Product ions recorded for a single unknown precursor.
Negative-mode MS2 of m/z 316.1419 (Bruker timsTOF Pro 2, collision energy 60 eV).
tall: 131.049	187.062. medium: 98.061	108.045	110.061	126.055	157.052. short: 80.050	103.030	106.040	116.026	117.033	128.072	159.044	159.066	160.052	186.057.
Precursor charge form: [M-H]-. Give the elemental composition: C15H19N5O3. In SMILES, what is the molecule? Cc1[nH]nc2ncc(C(=O)NCC3(C(N)=O)CCOCC3)cc12. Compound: N-[(4-carbamoyloxan-4-yl)methyl]-3-methyl-2H-pyrazolo[3,4-b]pyridine-5-carboxamide.
